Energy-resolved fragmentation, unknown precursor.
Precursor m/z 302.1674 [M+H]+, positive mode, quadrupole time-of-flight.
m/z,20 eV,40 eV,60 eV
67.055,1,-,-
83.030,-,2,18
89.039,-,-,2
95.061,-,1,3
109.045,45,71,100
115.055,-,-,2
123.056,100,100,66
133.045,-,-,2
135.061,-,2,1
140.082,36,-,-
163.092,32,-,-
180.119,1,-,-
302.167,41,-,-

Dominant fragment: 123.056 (C6H7N2O+) at low energy, 109.045 (C7H6F+) at high energy.
Fragment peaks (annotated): 163.092 C11H12F+; 140.082 C6H10N3O+; 123.056 C6H7N2O+; 109.045 C7H6F+
Elemental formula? C17H20FN3O
In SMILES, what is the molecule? Cc1[nH]nc(C(=O)NCC2(c3ccc(F)cc3)CCC2)c1C
